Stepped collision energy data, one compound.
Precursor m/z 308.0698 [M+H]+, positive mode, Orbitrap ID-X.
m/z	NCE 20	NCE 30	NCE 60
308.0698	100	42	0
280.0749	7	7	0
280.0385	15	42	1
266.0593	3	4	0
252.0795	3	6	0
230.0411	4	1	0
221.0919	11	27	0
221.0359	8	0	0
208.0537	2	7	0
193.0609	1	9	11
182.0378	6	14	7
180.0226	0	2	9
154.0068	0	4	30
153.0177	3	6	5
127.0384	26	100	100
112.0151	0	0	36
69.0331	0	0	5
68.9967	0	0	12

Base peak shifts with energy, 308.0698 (C13H14N3O4S+) first, then 127.0384 (C6H7O3+) at the top of the ramp.
Question: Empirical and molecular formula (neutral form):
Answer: C13H13N3O4S
Question: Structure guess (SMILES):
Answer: COc1coc(C(=O)Nc2nnc(C3CCC3)s2)cc1=O
Question: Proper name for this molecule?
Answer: N-(5-cyclobutyl-1,3,4-thiadiazol-2-yl)-5-methoxy-4-oxo-4H-pyran-2-carboxamide
